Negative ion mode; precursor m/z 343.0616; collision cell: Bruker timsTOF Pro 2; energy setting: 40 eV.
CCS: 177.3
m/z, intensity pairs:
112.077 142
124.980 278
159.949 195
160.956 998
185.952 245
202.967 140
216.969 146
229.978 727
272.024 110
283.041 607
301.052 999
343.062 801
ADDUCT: [M-H]-
FORMULA: C15H18Cl2N2O3
SMILES: CC(=O)N1CCN(C(=O)c2cc(Cl)cc(Cl)c2O)C(C)(C)C1
